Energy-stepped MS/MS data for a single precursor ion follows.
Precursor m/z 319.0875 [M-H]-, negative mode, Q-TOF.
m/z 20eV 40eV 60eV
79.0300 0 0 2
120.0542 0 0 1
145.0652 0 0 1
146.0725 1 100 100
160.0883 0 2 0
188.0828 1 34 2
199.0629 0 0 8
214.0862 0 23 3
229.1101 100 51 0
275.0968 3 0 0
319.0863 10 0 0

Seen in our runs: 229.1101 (C12H13N4O-) tops the low-energy scan, 146.0725 (C8H8N3-) tops the high-energy scan.
1. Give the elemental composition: C14H16N4O3S
2. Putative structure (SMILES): S1CCC(NC(=O)c2cnc3c(c2)c(C)nn3C)(C(=O)O)C1
